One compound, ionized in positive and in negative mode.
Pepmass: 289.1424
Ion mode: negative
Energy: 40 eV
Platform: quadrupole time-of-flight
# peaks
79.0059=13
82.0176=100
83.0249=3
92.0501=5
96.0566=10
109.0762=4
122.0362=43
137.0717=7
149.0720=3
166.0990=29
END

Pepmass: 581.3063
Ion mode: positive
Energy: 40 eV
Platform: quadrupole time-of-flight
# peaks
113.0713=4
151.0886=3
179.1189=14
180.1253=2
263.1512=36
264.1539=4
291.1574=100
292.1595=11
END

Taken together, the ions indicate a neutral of 290.1497 from 289.1424 as [M-H]-; 290.1495 from 581.3063 as [2M+H]+.
Q: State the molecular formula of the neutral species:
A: C13H18N6O2
Q: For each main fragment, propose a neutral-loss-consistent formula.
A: from the [M-H]- precursor, 166.0990 C8H12N3O-, 137.0717 C7H9N2O-, 122.0362 C5H4N3O-, 96.0566 C4H6N3-, 79.0059 C4HNO-
Q: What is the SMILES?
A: Cn1nncc1CC(=O)NC1CCCC1Oc1cn[nH]c1
